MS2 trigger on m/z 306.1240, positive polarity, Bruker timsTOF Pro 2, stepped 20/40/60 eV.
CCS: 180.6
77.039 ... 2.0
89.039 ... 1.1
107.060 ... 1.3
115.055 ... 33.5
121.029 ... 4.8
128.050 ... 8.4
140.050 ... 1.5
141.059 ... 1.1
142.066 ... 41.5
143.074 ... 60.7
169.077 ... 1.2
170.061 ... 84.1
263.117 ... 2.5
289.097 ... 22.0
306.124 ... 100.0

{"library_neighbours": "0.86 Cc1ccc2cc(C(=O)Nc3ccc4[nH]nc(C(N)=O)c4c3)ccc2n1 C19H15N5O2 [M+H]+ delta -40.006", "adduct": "[M+H]+", "candidate_formulas": "C11H20F4NO2P (-0.2 ppm), C18H15N3O2 (+1.0 ppm), C10H16F5N3O2 (+1.5 ppm), C15H19ClF3N (+3.0 ppm), C9H21ClFN3O5 (+4.4 ppm); 38 CHNOPSFCl formulas within 10 ppm", "formula": "C18H15N3O2", "precursor_ion": "C18H16N3O2+", "smiles": "Cc1ccc2cc(C(=O)Nc3ccc(C(N)=O)cc3)ccc2n1"}
